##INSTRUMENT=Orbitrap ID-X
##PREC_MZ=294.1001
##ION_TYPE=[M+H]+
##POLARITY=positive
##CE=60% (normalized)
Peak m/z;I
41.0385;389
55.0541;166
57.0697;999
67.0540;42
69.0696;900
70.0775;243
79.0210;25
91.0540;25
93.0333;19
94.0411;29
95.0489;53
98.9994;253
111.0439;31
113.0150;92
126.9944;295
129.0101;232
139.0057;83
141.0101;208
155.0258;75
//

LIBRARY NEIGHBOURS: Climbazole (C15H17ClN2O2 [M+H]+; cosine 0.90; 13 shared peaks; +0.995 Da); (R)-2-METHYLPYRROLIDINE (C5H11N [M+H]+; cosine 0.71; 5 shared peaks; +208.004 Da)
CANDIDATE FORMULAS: C14H16ClN3O2 (-1.0 ppm), C10H14F3N5S (+2.1 ppm), C11H17ClFN3O3 (-4.9 ppm); 19 CHNOPSFCl formulas within 5 ppm
FORMULA: C14H16ClN3O2
NAME: triadimefon
SMILES: CC(C)(C)C(=O)C(Oc1ccc(Cl)cc1)n1cncn1
